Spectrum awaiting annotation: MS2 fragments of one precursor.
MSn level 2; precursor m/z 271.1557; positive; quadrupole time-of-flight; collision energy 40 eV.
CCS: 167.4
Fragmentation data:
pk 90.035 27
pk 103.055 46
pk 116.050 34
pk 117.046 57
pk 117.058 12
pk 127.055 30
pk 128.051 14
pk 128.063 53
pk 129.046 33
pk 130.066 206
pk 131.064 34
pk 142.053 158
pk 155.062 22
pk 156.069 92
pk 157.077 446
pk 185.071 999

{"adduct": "[M+H]+", "formula": "C15H18N4O", "name": "(3R)-1-[4-(4-methyl-1H-pyrazol-1-yl)benzoyl]pyrrolidin-3-amine", "smiles": "Cc1cnn(-c2ccc(C(=O)N3CCC(N)C3)cc2)c1"}
